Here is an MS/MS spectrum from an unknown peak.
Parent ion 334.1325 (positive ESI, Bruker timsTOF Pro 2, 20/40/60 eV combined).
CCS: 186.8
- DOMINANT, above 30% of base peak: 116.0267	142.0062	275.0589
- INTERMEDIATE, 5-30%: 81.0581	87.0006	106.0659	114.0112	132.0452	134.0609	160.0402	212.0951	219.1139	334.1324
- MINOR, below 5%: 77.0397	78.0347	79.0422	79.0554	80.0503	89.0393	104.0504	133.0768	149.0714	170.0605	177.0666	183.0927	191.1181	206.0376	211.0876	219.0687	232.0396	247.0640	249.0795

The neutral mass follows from [M+H]+ as 334.1325 - 1.0073 = 333.1252 Da.
Formula: C17H20ClN3O2, +2.5 ppm, RDBE 9 (one of 59 candidates at 10 ppm).
Interpreting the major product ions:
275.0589 C14H12ClN2O2+, loss of C3H9N
160.0402 C9H6NO2+, loss of C8H15ClN2
142.0062 C6H5ClNO+, loss of C11H16N2O
134.0609 C8H8NO+, loss of C9H13ClN2O
132.0452 C8H6NO+, loss of C9H15ClN2O
116.0267 C5H7ClN+, loss of C12H14N2O2
114.0112 C5H5ClN+, loss of C12H16N2O2
106.0659 C7H8N+, loss of C10H13ClN2O2
81.0581 C5H7N+, loss of C12H14ClN2O2
Assign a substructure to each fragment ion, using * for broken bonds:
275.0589 *C(=O)c1cc(NC(=O)c2cc(Cl)cn2C)ccc1C
160.0402 *C(=O)Nc1ccc(C)c(C(*)=O)c1
142.0062 *C(=O)c1cc(Cl)cn1C
116.0267 *c1cc(Cl)cn1C
Taken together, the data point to Cc1ccc(NC(=O)c2cc(Cl)cn2C)cc1C(=O)NC(C)C (C17H20ClN3O2).
